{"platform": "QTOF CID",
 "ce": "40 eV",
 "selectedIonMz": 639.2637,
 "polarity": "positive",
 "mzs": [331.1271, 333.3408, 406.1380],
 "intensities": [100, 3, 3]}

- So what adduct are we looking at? [2M+Na]+
- Based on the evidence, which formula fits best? C16H16N6O
- Product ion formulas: 331.1271 C16H16N6NaO+
